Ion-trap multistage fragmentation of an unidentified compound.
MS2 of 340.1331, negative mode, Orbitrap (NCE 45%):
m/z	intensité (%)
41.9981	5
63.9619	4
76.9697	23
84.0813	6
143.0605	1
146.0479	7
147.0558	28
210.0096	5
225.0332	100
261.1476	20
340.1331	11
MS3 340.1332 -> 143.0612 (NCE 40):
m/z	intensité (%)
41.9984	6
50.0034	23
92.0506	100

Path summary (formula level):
C15H22N3O4S- -(C6H15NO4S)-> C9H7N2-
{"adduct": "[M-H]-", "formula": "C15H23N3O4S", "smiles": "CC1CN(C(=O)NCc2cccc(NS(C)(=O)=O)c2)CCCO1"}
